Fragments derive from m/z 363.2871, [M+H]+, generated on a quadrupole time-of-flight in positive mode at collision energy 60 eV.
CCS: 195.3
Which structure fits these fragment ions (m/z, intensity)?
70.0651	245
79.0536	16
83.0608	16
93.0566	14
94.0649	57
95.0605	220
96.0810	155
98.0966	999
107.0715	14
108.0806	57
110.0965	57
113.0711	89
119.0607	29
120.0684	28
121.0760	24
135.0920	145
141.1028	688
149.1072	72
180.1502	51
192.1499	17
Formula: C19H34N6O
Smiles: CN1CCC(NC(=O)N(C)CC2CCCN(C)C2c2cnn(C)c2)CC1
